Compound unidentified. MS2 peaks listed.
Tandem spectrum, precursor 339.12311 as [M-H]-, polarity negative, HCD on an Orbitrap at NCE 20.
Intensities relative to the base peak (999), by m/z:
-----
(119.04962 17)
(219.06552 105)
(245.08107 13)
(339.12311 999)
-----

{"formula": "C20H20O5", "name": "8-Prenylnaringenin", "smiles": "CC(C)=CCc1c(O)cc(O)c2c1OC(c1ccc(O)cc1)CC2=O"}
